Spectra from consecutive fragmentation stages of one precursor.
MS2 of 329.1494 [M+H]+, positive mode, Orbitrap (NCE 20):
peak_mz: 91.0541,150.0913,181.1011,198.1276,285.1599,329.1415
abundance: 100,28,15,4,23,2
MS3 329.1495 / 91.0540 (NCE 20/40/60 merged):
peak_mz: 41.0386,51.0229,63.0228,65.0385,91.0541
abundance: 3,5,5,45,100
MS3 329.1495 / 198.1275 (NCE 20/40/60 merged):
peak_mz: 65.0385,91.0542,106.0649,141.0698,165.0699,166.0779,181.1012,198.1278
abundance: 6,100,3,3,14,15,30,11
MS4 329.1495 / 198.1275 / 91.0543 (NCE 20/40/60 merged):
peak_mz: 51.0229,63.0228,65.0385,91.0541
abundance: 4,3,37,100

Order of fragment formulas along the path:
C18H21N2O4+, minus C11H14N2O4 gives C7H7+
Best-fit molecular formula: C18H20N2O4
SMILES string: O=C(NC(CO)C(=O)NCc1ccccc1)OCc1ccccc1
